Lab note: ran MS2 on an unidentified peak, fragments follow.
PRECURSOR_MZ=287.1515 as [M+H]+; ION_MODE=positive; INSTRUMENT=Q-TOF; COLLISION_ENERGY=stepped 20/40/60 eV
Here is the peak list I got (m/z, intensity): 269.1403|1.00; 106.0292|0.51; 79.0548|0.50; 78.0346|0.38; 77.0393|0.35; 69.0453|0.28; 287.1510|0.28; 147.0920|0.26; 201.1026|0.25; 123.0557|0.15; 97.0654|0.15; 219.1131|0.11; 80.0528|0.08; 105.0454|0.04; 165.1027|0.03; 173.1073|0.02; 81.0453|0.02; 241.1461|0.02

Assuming [M+H]+, what neutral mass results? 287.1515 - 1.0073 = 286.1442 Da.
Candidates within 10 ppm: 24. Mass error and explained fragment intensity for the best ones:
C13H23N2O3P -1.4 ppm, 56%
C7H20ClFN8O +3.4 ppm, 37%
C15H18N4O2 +4.4 ppm, 60%
C10H24FN2O4P -5.4 ppm, 30%
C8H15FN10O +9.8 ppm, 33%
Fragment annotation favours C15H18N4O2, with a +4.4 ppm error and RDBE of 9.
With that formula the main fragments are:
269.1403 C15H17N4O+, loss of water (H2O)
201.1026 C12H13N2O+, loss of C3H6N2O
147.0920 C9H11N2+, loss of C6H8N2O2
123.0557 C6H7N2O+, loss of C9H12N2O
106.0292 C6H4NO+, loss of C9H15N3O
79.0548 C6H7+, loss of C9H12N4O2
78.0346 C5H4N+, loss of C10H15N3O2
77.0393 C6H5+, loss of C9H14N4O2
69.0453 C3H5N2+, loss of C12H14N2O2
Bond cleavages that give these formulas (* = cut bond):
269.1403 *C1CC(Cn2cccn2)CC1NC(=O)c1ccncc1
201.1026 *CC1CC(*)C(NC(=O)c2ccncc2)C1
147.0920 *C1CC(Cn2cccn2)CC1*
123.0557 *NC(=O)c1ccncc1
On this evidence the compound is rac-N-[(1R,2R)-2-hydroxy-4-[(1H-pyrazol-1-yl)methyl]cyclopentyl]pyridine-4-carboxamide (C15H18N4O2), SMILES O=C(NC1CC(Cn2cccn2)CC1O)c1ccncc1.
